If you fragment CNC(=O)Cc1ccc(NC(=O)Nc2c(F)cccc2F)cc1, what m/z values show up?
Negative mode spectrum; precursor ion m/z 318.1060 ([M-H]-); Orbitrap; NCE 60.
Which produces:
# > 30 %
128.031 [C6H4F2N-] / 163.087 [C9H11N2O-]
# 5–30 %
58.029 [C2H4NO-] / 106.066 [C7H8N-] / 122.060 [C7H8NO-] / 132.045 [C8H6NO-] / 133.052 [C8H7NO-]
